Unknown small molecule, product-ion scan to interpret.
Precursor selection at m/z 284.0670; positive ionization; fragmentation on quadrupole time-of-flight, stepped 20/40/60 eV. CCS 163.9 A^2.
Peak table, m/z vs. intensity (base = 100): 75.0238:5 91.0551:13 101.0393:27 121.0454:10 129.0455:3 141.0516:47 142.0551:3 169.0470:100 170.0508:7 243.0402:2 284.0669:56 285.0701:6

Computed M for [M+H]+: 284.0670 - 1.0073 = 283.0597
Taking C12H11F2N3OS from the 37 candidates at 10 ppm (+2.2 ppm error, RDBE 8).
Taking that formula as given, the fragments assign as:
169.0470 C9H7F2O+, loss of C3H5N3S
141.0516 C8H7F2+, loss of C4H5N3OS
Matched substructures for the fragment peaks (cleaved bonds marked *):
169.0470 *C(=O)c1ccc(C(C)(F)F)cc1
141.0516 *c1ccc(C(C)(F)F)cc1
Formula C12H11F2N3OS - structure Cc1nsc(NC(=O)c2ccc(C(C)(F)F)cc2)n1.
